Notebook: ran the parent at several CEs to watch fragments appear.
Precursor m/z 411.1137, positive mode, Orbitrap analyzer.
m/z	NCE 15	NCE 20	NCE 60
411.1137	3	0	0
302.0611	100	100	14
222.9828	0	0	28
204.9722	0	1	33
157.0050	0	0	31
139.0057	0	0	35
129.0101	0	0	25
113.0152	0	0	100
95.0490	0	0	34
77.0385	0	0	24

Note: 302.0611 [C13H17ClNO3S+] is the top peak at low CE, replaced by 113.0152 [C6H6Cl+] once the energy is high.
ADDUCT: [M+H]+
FORMULA: C19H23ClN2O4S
SMILES: COc1ccc(Cl)cc1S(=O)(=O)N1CCC(COc2ccncc2C)CC1
